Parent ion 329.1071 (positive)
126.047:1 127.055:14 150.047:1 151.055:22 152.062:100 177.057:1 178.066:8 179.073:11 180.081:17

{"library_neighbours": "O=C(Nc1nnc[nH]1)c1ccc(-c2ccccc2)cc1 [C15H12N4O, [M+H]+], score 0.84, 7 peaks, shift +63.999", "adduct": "[M+H]+", "neutral_mass": "328.0994", "candidate_formulas": "C14H10F2N8 (+0.5 ppm), C16H16N4O2S (+1.3 ppm), C13H20ClF3N2S (+3.2 ppm), C15H20O6S (+5.4 ppm), C9H17FN4O8 (-9.8 ppm); 73 CHNOPSFCl formulas within 10 ppm", "formula": "C16H16N4O2S", "smiles": "O=S(=O)(NCc1cn(-c2cccc3ccccc23)nn1)C1CC1", "instrument": "Bruker timsTOF Pro 2", "collision_energy": "60 eV", "ccs": "178.7"}
